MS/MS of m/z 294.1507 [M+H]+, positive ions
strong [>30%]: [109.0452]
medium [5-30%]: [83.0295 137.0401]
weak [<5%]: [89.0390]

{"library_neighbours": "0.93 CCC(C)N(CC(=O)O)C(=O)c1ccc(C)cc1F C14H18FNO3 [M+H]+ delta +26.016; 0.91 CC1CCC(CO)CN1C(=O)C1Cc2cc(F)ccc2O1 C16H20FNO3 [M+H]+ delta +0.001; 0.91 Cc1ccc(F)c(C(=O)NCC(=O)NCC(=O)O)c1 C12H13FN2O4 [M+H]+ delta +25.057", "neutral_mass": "293.1427", "formula": "C16H20FNO3", "fragments": "137.0401 C8H6FO+; 109.0452 C7H6F+", "diagnostic_ions": "109.0452 = fluorobenzyl", "smiles": "Cc1cc(F)cc(C(=O)N2CCCC(CCC(=O)O)C2)c1", "instrument": "Bruker timsTOF Pro 2", "collision_energy": "60 eV", "ccs": "166.7"}
